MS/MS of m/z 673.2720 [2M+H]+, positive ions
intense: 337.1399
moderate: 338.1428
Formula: C16H20N2O6
Which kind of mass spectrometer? Bruker timsTOF Pro 2
Energy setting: 20 eV
CCS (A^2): 249.3
